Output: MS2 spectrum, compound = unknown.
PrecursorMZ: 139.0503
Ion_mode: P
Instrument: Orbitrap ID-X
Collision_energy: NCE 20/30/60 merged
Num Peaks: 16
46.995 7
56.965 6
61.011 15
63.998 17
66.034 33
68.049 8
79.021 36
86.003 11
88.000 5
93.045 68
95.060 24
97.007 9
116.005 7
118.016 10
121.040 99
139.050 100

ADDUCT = [M+H]+
PRECURSOR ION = C6H7N2O2+
FRAGMENTS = 121.040 C6H5N2O+, 95.060 C5H7N2+, 93.045 C5H5N2+
NEUTRAL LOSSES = H2O (water) to 121.040, CO2 (carbon dioxide) to 95.060, CH2O2 (formic acid (or H2O + CO)) to 93.045
FORMULA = C6H6N2O2
GROUPS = carboxylic acid, imidazole
SMILES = O=C(O)C=Cc1cnc[nH]1
NAME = urocanic acid
